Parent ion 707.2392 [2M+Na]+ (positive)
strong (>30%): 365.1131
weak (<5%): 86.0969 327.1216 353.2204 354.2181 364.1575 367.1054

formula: C15H22N2O5S
precursor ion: C30H44N4NaO10S2+
groups: carboxylic acid, amide, sulfonamide, benzene ring
smiles: CC(C)NS(=O)(=O)c1ccc(C(=O)NCC(C)(C)C(=O)O)cc1
instrument: Bruker timsTOF Pro 2
collision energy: stepped 20/40/60 eV
ccs: 260.4
